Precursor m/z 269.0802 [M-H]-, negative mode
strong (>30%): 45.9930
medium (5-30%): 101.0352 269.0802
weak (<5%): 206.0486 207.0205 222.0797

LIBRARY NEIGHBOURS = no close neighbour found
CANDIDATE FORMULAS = C9H11FN6O3 (-0.7 ppm), C14H13F3O2 (+2.6 ppm), C11H15ClN4O2 (-3.2 ppm), C8H18N2O6S (-4.0 ppm), C8H15FN2O7 (+4.2 ppm); 16 CHNOPSFCl formulas within 5 ppm
FORMULA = C11H15ClN4O2
CLASS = Organoheterocyclic compounds > Pyridines and derivatives > Halopyridines
GROUPS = nitro; pyridine; aryl chloride
NAME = Nitenpyram
SMILES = CCN(Cc1ccc(Cl)nc1)C(=C[N+](=O)[O-])NC
INSTRUMENT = Orbitrap ID-X
COLLISION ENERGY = NCE 20
